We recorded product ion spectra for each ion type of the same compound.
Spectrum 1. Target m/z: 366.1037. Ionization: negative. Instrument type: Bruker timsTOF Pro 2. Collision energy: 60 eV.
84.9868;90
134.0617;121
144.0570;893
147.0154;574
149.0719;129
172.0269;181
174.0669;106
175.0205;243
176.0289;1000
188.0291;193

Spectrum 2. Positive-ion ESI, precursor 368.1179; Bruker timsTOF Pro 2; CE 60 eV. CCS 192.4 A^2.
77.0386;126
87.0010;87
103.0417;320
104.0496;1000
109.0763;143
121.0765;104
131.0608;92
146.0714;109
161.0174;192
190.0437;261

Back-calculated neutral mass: 367.1110 from 366.1037 as [M-H]-; 367.1106 from 368.1179 as [M+H]+.
{"formula": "C18H17N5O2S", "fragments": "from the [M+H]+ precursor, 190.0437 C9H8N3S+; 161.0174 C8H5N2S+; 109.0763 C6H9N2+; 104.0496 C7H6N+; 103.0417 C7H5N+", "smiles": "c1ccc(-c2nnc(SCC(=O)Nc3ccc(NC(C)=O)cc3)[nH]2)cc1"}
